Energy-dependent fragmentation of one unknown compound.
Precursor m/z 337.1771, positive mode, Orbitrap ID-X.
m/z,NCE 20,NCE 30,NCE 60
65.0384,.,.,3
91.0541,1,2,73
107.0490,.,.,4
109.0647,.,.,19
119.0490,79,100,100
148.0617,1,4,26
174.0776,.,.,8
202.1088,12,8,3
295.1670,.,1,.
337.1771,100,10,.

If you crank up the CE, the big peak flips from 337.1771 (C18H21N6O+) to 119.0490 (C8H7O+).
1. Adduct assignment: [M+H]+
2. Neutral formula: C18H20N6O
3. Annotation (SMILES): Cc1ccccc1C(=O)NC1CCN(c2ncnc3nc[nH]c23)CC1
